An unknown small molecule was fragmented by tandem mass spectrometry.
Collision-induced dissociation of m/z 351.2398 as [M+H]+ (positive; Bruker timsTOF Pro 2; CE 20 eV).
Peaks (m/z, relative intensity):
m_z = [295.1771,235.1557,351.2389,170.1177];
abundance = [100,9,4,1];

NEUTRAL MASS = 350.2318
PRECURSOR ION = C18H31N4O3+
FRAGMENTS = 295.1771 C14H23N4O3+, 235.1557 C12H19N4O+
NEUTRAL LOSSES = C4H8 (butene) to 295.1771
FORMULA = C18H30N4O3
RDBE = 6
GROUPS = ester; amide; tertiary amine; piperidine; pyrazole
SMILES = O=C(CCN1CCC(CNC(=O)c2cnn(C)c2)CC1)OC(C)(C)C
